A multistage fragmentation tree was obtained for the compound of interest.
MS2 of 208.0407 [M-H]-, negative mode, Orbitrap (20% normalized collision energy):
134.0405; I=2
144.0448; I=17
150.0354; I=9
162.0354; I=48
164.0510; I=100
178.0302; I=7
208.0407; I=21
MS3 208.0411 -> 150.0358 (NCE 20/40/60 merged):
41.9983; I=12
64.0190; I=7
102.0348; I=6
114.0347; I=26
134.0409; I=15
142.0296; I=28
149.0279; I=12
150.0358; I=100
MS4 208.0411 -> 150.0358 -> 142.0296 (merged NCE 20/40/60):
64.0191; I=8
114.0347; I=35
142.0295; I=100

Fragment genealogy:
C10H7FNO3- -(C2H2O2)-> C8H5FNO-
FORMULA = C10H8FNO3
SMILES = O=C1CCc2cc(C(=O)O)c(F)cc2N1
